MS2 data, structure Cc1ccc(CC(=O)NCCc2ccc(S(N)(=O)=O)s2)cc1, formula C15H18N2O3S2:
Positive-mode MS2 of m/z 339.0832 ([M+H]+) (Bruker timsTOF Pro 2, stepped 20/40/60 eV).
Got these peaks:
**30-100%** 126.0377 [C6H8NS+]	105.0702 [C8H9+]	93.0575
**5-30%** 339.0827 [C15H19N2O3S2+]	322.0567 [C15H16NO3S2+]	274.0902	134.0969 [C9H12N+]	127.0368	125.0061	109.0111 [C6H5S+]	99.0265 [C5H7S+]	97.0110 [C5H5S+]
CCS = 174.4
